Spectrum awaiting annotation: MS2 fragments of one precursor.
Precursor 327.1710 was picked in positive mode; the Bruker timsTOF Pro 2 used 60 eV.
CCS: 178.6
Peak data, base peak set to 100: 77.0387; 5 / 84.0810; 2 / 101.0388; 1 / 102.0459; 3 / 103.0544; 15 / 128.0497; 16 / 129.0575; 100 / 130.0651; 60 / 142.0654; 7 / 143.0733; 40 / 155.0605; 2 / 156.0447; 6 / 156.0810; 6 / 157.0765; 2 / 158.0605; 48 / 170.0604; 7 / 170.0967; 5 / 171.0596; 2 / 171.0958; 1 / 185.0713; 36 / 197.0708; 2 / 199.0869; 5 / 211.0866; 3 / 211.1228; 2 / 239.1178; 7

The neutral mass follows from [M+H]+ as 327.1710 - 1.0073 = 326.1637 Da.
Only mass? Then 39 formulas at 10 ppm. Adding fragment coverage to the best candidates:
C19H22N2O3 +2.1 ppm, 98%
C13H23N6O2P +5.3 ppm, 82%
C12H19FN8O2 +6.8 ppm, 83%
Most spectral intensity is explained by C19H22N2O3; it sits at +2.1 ppm with RDBE 10.
Main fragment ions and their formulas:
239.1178 C15H15N2O+, loss of C4H8O2
185.0713 C11H9N2O+, loss of C8H14O2
170.0604 C11H8NO+, loss of C8H15NO2
158.0605 C10H8NO+, loss of C9H15NO2
156.0447 C10H6NO+, loss of C9H17NO2
130.0651 C9H8N+, loss of C10H15NO3
129.0575 C9H7N+, loss of C10H16NO3
128.0497 C9H6N+, loss of C10H17NO3
77.0387 C6H5+, loss of C13H18N2O3; phenyl
Fragment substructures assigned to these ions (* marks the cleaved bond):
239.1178 *C1CCCN(C(=O)c2cccc3cnccc23)C1
158.0605 *C(=O)c1cccc2cnccc12
156.0447 *C(=O)c1cccc2cnccc12
130.0651 *c1cccc2cnccc12
The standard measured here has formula C19H22N2O3 and structure CC(C)(C(=O)O)C1CCCN(C(=O)c2cccc3cnccc23)C1.
Stereoisomers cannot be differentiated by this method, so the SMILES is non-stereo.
